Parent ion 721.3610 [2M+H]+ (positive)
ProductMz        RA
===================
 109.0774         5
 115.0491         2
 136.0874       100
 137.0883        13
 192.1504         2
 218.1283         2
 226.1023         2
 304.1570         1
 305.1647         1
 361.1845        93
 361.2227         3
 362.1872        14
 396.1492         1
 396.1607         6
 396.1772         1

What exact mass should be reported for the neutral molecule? 360.1762
Suggest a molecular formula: C19H22F2N4O
Write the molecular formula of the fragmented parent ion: C38H45F4N8O2+
Present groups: amide, secondary amine, benzene ring, piperidine, pyrazole, aryl fluoride
SMILES: Cn1ncc2c1CCNC2C(=O)N1CCC(c2ccc(F)cc2F)CC1
Instrument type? Bruker timsTOF Pro 2
Energy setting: stepped 20/40/60 eV
CCS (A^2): 266.5
